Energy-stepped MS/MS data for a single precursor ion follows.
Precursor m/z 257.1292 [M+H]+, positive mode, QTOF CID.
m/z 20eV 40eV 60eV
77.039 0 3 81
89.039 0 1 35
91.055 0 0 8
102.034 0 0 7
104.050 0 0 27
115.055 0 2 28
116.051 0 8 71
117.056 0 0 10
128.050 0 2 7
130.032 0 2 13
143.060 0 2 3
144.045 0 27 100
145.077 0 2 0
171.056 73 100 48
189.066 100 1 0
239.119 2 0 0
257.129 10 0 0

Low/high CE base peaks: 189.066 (C10H9N2O2+) / 144.045 (C9H6NO+).
What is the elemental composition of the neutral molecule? C15H16N2O2. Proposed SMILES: O=C(O)c1cnn(C2CCCC2)c1-c1ccccc1.
